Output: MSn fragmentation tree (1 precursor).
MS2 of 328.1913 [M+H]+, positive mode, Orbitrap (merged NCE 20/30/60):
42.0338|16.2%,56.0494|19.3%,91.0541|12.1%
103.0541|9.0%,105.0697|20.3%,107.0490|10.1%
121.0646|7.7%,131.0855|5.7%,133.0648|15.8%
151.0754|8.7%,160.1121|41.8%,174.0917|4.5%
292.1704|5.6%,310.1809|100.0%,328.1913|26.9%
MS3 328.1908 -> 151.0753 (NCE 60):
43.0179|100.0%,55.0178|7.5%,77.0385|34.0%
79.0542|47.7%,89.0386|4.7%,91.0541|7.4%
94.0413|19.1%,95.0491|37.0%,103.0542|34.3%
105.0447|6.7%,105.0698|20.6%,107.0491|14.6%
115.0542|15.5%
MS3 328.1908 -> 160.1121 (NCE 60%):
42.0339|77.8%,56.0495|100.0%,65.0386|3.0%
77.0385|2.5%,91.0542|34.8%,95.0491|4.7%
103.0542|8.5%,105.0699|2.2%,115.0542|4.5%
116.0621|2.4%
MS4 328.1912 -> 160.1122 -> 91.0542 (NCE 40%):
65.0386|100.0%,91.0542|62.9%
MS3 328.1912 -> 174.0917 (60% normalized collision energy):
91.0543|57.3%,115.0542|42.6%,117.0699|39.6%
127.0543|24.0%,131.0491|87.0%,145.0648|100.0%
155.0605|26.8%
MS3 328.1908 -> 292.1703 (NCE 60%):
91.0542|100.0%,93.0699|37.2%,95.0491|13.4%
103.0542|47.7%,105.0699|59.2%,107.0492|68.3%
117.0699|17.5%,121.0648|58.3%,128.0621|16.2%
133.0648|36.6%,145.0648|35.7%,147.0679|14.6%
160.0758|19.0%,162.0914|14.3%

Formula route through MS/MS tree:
C20H26NO3+ -(C11H15NO)-> C9H11O2+
C20H26NO3+ -(C9H12O3)-> C11H14N+ -(C4H7N)-> C7H7+
C20H26NO3+ -(C9H14O2)-> C11H12NO+
C20H26NO3+ -(H4O2)-> C20H22NO+
Molecular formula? C20H25NO3
Structure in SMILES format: CC(C(O)c1ccc(O)cc1)N1CCC(O)(c2ccccc2)CC1
Identified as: Traxoprodil
